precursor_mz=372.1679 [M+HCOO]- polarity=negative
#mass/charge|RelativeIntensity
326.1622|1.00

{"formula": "C17H21N5O2", "groups": "amide; pyrazole; pyrimidine", "smiles": "Cn1nccc1C12CCC(C1)C2C(=O)NCCc1cnc(=O)[nH]c1", "instrument": "Orbitrap ID-X", "collision_energy": "NCE 15"}
